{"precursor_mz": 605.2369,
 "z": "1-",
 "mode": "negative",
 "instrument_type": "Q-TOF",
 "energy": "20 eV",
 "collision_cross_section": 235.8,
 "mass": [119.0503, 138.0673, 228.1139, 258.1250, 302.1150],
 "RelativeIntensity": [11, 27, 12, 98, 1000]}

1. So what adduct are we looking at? [2M-H]-
2. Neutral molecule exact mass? 303.1219
3. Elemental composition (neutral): C15H17N3O4
4. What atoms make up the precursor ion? C30H33N6O8-
5. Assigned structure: COc1ccc(CNC(=O)c2cc(C)nn2C)cc1C(=O)O
